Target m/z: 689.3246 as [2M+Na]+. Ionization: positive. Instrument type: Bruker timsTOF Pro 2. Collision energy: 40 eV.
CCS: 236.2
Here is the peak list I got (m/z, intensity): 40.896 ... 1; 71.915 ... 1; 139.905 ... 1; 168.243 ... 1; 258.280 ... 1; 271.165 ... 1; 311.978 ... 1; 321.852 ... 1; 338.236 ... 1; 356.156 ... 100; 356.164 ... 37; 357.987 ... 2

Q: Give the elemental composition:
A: C17H23N3O4
Q: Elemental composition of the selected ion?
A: C34H46N6NaO8+
Q: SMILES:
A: CC(Oc1ccc(CO)cc1)c1cn(CC2(O)CCCOC2)nn1
